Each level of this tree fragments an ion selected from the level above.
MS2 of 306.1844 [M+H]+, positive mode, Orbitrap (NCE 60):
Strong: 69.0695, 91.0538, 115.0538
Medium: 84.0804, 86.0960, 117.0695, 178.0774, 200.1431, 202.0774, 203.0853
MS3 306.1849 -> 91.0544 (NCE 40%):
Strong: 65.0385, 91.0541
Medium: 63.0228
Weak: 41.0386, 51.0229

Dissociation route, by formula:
C21H24NO+ -(C14H17NO)-> C7H7+
1. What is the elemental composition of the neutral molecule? C21H23NO
2. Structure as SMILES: O=C(C1CC1(c1ccccc1)c1ccccc1)N1CCCCC1
3. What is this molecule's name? 1-[(2,2-diphenylcyclopropyl)carbonyl]piperidine
